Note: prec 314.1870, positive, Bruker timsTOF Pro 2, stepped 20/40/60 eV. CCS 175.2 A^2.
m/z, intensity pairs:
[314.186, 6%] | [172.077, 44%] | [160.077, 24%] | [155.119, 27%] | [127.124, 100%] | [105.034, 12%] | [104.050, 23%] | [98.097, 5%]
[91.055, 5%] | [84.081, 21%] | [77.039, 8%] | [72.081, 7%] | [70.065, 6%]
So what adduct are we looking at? [M+H]+. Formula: C18H23N3O2. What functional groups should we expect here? lactam, tertiary amine, benzene ring. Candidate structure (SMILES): CCC1C(=O)NCCCN1Cc1oc(-c2ccccc2)nc1C.
